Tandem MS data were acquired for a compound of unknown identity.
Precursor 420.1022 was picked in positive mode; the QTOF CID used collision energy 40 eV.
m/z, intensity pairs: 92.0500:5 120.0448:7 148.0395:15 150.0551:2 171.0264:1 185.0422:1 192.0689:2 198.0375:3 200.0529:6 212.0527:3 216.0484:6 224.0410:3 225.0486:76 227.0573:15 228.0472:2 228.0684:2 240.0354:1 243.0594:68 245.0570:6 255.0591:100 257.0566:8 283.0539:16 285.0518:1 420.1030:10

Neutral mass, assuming [M+H]+: 420.1022 - 1.0073 = 419.0949 Da.
Formula: C22H17N3O4S, +2.3 ppm, RDBE 16 (one of 225 candidates at 10 ppm).
How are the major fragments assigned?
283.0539 C15H11N2O2S+, loss of C7H7NO2
255.0591 C14H11N2OS+, loss of C8H7NO3
243.0594 C13H11N2OS+, loss of C9H7NO3
225.0486 C13H9N2S+, loss of C9H9NO4
148.0395 C8H6NO2+, loss of C14H12N2O2S
120.0448 C7H6NO+, loss of C15H12N2O3S
92.0500 C6H6N+, loss of C16H12N2O4S
The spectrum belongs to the C22H17N3O4S compound n1cn(CC(=O)Nc2ccc3c(c2)OCO3)c(=O)c2c(-c3ccccc3)c(C)sc12.
